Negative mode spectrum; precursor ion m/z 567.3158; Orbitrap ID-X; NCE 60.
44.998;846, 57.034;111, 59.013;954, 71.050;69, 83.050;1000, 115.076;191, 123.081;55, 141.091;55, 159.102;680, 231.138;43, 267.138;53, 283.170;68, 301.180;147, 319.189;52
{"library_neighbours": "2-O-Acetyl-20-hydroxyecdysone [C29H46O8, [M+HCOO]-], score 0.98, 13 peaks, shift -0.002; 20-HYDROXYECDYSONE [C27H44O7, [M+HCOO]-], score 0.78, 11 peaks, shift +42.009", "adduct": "[M+HCOO]-", "formula": "C29H46O8", "precursor_ion": "C30H47O10-", "fragments": "301.180 C19H25O3-; 159.102 C8H15O3-; 115.076 C6H11O2-; 83.050 C5H7O-; 71.050 C4H7O-; 59.013 C2H3O2-; 57.034 C3H5O-; 44.998 CHO2-", "class": "Lipids and lipid-like molecules / Steroids and steroid derivatives", "name": "3-O-Acetyl-20-hydroxyecdysone", "smiles": "CC(=O)OC1CC2C(=O)C=C3C(CCC4(C)C(C(C)(O)C(O)CCC(C)(C)O)CCC34O)C2(C)CC1O", "main_family": "Asteraceae"}
